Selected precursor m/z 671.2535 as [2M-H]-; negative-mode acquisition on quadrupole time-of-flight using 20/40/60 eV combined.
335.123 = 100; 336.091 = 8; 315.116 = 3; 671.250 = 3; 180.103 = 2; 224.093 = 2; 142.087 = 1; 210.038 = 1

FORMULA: C14H19F3N2O4
PRECURSOR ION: C28H37F6N4O8-
SMILES: O=C(O)C1CCC(NC(=O)C2CC(=O)N(CC(F)(F)F)C2)CC1
NAME: 4-[5-oxo-1-(2,2,2-trifluoroethyl)pyrrolidine-3-amido]cyclohexane-1-carboxylic acid
